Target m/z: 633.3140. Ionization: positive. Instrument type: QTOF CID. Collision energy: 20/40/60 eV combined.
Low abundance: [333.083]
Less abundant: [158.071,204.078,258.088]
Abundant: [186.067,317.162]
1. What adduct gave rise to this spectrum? [2M+H]+
2. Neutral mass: 316.1535
3. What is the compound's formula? C16H20N4O3
4. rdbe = 9
5. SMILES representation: Cc1nc(-c2cccc(C(=O)OC(C)C(=O)NC(C)C)c2)n[nH]1
